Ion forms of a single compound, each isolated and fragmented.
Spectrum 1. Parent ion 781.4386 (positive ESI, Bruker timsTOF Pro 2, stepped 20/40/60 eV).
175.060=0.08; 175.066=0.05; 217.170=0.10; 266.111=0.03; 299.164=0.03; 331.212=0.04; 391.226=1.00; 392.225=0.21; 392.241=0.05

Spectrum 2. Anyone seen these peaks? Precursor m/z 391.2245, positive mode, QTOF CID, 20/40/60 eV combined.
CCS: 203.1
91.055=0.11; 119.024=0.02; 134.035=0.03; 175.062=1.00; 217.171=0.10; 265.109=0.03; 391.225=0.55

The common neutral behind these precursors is 390.2157 from 781.4386 as [2M+H]+; 390.2172 from 391.2245 as [M+H]+.
1. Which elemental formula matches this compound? C22H26N6O
2. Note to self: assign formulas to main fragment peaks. from the [M+H]+ precursor, 265.109 C15H13N4O+, 217.171 C14H21N2+, 175.062 C8H7N4O+, 91.055 C7H7+
3. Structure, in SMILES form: C(=O)(Nc1ccc2nc(C)nn2c1)N1CCC2(CCN(Cc3ccccc3)C2)C1
